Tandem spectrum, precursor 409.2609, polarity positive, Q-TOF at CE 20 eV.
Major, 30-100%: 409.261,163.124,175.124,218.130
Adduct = [M+H]+
Formula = C24H32N4O2
Rdbe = 11
Groups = urea, benzene ring, pyridine, morpholine, pyrrolidine
Smiles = Cc1ccc(CNC(=O)N2CCOC(CCc3ccccc3)C2)c(N2CCCC2)n1
